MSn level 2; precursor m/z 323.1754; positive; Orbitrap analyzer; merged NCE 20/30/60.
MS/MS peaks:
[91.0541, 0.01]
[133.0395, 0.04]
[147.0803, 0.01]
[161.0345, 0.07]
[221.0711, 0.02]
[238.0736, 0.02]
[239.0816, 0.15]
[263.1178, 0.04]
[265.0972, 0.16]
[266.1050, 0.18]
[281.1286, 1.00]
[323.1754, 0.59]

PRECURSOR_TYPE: [M+H]+. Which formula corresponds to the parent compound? C20H22N2O2. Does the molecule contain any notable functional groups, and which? phenol, benzene ring, pyrimidine. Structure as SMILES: CC(C)c1ccc(-c2nc(=O)n(C(C)C)c3ccc(O)cc23)cc1.
